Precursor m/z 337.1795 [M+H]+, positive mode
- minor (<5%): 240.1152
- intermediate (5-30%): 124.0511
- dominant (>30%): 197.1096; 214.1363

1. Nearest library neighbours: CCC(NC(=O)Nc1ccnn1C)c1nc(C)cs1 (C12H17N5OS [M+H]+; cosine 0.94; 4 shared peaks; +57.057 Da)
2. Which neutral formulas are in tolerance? C15H21FN6O2 (+3.6 ppm), C15H29O6P (+6.1 ppm), C20H23F3O (+6.3 ppm), C10H21F5N6O (+7.5 ppm); 39 CHNOPSFCl formulas within 10 ppm
3. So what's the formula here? C15H21FN6O2
4. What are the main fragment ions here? 214.1363 C10H17FN3O+; 197.1096 C10H14FN2O+; 124.0511 C5H6N3O+
5. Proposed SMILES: Cc1cc(CN2CC(F)CC2CNC(=O)Nc2ccnn2C)on1
6. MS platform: Bruker timsTOF Pro 2
7. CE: 20 eV
8. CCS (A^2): 179.1
